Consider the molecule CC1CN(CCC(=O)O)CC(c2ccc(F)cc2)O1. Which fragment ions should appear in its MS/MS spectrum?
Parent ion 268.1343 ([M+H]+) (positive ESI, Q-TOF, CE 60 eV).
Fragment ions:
# big peaks
109.0458 [C7H6F+] 148.0567 [C9H7FN+] 135.0500 [C8H6FN+] 103.0551 133.0455 [C9H6F+]
# mid-size peaks
101.0398 121.0458 [C8H6F+] 150.0724 [C9H9FN+] 77.0397 123.0610 [C8H8F+] 122.0531 [C8H7F+] 146.0530 [C10H7F+]
Collision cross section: 163.2
